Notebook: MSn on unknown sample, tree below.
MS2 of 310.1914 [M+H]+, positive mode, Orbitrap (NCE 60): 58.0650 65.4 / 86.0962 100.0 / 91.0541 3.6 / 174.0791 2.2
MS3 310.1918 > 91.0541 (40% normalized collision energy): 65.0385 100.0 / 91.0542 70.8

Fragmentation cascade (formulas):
C19H24N3O+ -(C12H17N3O)-> C7H7+
{"formula": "C19H23N3O", "smiles": "CN(C)CCCOc1nn(Cc2ccccc2)c2ccccc12", "name": "Benzydamine"}
